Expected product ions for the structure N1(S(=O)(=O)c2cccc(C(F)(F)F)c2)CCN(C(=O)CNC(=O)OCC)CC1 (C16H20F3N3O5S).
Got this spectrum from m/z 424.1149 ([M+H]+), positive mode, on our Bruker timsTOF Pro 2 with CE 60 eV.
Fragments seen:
68.0496 83 C4H6N+
83.0611 112 C4H7N2+
85.0767 999 C4H9N2+
97.0772 86 C5H9N2+
102.0553 180 C4H8NO2+
127.0352 26 C7H5F2+
145.0270 313
173.0330 59
295.0710 59
307.0723 32 C12H14F3N2O2S+
